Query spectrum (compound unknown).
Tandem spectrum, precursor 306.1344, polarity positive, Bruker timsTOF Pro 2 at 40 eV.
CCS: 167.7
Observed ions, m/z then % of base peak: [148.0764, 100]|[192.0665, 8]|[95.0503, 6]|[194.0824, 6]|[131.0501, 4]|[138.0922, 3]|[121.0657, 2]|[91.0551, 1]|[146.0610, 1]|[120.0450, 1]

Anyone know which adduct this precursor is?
[M+H]+
How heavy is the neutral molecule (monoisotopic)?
305.1263
Which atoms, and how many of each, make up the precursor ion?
C16H20NO5+
For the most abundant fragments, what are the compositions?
192.0665 C10H10NO3+, 148.0764 C9H10NO+, 95.0503 C6H7O+
Fragment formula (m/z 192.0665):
C10H10NO3+
Loss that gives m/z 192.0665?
C6H10O2
What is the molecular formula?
C16H19NO5
What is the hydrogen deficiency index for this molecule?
8
Moieties:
carboxylic acid, amide, alcohol, benzene ring
Structure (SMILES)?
O=C(O)C1c2ccccc2OCCN1C(=O)CC1(O)CCC1
